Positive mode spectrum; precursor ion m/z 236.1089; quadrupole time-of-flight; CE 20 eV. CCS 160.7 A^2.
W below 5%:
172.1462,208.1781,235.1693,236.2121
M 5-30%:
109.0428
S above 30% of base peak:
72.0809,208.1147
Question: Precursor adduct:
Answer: [M+H-CH3OH]+
Question: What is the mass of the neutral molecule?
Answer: 267.1271
Question: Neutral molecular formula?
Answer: C14H18FNO3
Question: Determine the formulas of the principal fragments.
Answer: 208.1147 C12H15FNO+; 72.0809 C4H10N+
Question: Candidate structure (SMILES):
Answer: c1(F)cccc(CC(=O)NCC(C)(C)C(=O)OC)c1
